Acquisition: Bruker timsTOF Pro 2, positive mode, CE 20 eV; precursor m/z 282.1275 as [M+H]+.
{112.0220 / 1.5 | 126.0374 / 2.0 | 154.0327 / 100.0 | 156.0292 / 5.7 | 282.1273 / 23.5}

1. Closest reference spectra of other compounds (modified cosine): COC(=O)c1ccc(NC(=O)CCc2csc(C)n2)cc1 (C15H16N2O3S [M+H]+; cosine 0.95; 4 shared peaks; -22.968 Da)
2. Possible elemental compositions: C13H19N3O2S (+1.5 ppm), C10H20FN3O3S (-2.6 ppm), C8H14F3N7O (-3.4 ppm); 20 CHNOPSFCl formulas within 10 ppm
3. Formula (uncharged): C13H19N3O2S
4. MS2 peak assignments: 154.0327 C7H8NOS+
5. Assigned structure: CC(=O)N1CCN(C(=O)CCc2csc(C)n2)CC1
